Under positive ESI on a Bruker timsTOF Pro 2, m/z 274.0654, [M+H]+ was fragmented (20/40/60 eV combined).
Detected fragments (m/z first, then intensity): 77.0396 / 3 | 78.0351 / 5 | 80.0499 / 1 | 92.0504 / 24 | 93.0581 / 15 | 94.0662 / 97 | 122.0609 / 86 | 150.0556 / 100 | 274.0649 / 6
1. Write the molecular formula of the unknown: C13H11N3O2S
2. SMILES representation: Cc1ccn(Cc2nc(-c3ccsc3)no2)c(=O)c1
